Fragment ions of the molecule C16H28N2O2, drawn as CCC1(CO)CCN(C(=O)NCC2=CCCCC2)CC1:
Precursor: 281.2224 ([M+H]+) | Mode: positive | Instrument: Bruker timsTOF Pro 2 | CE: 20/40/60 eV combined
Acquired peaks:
67.055		0.05 [C5H7+]
70.066		0.02 [C4H8N+]
81.070		0.02 [C6H9+]
84.081		0.11 [C5H10N+]
93.070		0.02 [C7H9+]
95.086		0.11 [C7H11+]
96.082		0.03 [C6H10N+]
97.102		0.04 [C7H13+]
109.102		0.07 [C8H13+]
110.098		0.03 [C7H12N+]
112.113		0.05 [C7H14N+]
114.055		0.06
126.128		0.26 [C8H16N+]
144.139		0.69 [C8H18NO+]
170.118		0.62 [C9H16NO2+]
187.144		0.03 [C9H19N2O2+]
281.223		1.00 [C16H29N2O2+]
CCS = 172.4
